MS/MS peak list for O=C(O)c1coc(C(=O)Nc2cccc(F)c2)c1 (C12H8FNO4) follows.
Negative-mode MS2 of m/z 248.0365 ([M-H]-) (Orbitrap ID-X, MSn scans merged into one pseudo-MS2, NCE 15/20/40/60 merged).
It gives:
134.0408 999
110.0409 405
114.0347 203
204.0458 156
40.0190 147
176.0512 117
90.0347 97
41.0031 46
50.0034 41
64.0191 27
74.0034 21
